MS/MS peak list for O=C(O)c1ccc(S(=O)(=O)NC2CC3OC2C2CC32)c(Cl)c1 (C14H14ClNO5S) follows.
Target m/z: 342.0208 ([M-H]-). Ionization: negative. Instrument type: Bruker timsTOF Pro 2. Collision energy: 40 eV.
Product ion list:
high (above 30% of base peak) | 174.9627 [C6H4ClO2S-]; 111.0013 [C6H4Cl-]; 189.9737 [C6H5ClNO2S-]
mid (5-30%) | 298.0314 [C13H13ClNO3S-]; 126.0122; 215.9893 [C8H7ClNO2S-]
low (below 5%) | 126.9959 [C6H4ClO-]; 242.0048 [C10H9ClNO2S-]
